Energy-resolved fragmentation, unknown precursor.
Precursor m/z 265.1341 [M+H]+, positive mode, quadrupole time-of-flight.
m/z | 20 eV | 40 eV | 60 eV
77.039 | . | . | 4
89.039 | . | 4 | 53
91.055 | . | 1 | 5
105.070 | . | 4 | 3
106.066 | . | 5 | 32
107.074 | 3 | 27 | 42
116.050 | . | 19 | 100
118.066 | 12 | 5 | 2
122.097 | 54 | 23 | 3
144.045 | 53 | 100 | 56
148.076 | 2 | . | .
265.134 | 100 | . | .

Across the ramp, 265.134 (C17H17N2O+) is the base peak at the low end and 116.050 (C8H6N+) at the high end.
fragments	144.045 C9H6NO+; 122.097 C8H12N+; 118.066 C8H8N+; 116.050 C8H6N+; 107.074 C7H9N+; 106.066 C7H8N+; 89.039 C7H5+
formula	C17H16N2O
smiles	N(C(=O)c1c[nH]c2ccccc12)c1c(C)cccc1C
